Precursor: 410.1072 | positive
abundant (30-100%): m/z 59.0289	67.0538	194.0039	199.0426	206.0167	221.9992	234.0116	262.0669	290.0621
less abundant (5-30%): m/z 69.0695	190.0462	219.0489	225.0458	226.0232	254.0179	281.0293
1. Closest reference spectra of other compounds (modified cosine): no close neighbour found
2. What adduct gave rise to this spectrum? [M+H]+
3. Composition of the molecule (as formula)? C19H18ClF2N3O3
4. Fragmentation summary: 290.0621 C15H10F2NO3+, 254.0179 C12H7ClF2NO+, 234.0116 C12H6ClFNO+, 67.0538 C5H7+, 59.0289 C3H4F+
5. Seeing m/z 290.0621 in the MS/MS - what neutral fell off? C4H9ClN2
6. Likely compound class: Quinoline carboxylic acids
7. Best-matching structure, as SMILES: NC1CN(c2c(F)cc3c(=O)c(C(=O)O)cn(C4CC4F)c3c2Cl)CC12CC2
8. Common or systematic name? Sitafloxacin
9. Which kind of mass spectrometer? Orbitrap ID-X
10. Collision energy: 60% (normalized)
